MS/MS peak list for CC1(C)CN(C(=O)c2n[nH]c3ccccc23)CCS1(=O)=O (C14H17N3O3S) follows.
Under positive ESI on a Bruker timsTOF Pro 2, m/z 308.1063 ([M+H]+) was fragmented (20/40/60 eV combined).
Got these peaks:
<ions>
  <ion m_z="145.041" relInt="1.00" label="C8H5N2O+"/>
  <ion m_z="90.034" relInt="0.15"/>
  <ion m_z="308.107" relInt="0.14" label="C14H18N3O3S+"/>
  <ion m_z="117.045" relInt="0.10" label="C7H5N2+"/>
  <ion m_z="89.039" relInt="0.04"/>
  <ion m_z="146.064" relInt="0.02" label="C6H12NOS+"/>
</ions>
